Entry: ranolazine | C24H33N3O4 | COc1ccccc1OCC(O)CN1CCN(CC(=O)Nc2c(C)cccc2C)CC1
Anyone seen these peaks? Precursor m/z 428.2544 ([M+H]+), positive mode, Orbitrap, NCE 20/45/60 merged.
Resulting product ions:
dominant, 30-100%: 98.0839 [C5H10N2+], 428.2546 [C24H34N3O4+], 70.0651 [C4H8N+], 113.1074 [C6H13N2+], 97.0761 [C5H9N2+], 155.1178 [C8H15N2O+]. intermediate, 5-30%: 111.0917 [C6H11N2+], 279.1705 [C15H23N2O3+], 101.1073 [C5H13N2+], 114.1152 [C6H14N2+], 58.0652 [C3H8N+], 56.0495 [C3H6N+].
